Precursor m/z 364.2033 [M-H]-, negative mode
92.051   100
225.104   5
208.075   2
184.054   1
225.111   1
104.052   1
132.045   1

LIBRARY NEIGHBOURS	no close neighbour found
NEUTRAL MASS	365.2103
CANDIDATE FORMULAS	C13H29FN7O2P (+0.4 ppm), C22H27N3O2 (+0.7 ppm), C21H32ClNO2 (-4.3 ppm); 33 CHNOPSFCl formulas within 10 ppm
FORMULA	C22H27N3O2
GROUPS	amide, tertiary amine, benzene ring
SMILES	O=C(CN1CCCCCC1)Nc1ccccc1C(=O)NCc1ccccc1
INSTRUMENT	Bruker timsTOF Pro 2
COLLISION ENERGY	60 eV
CCS	194.1
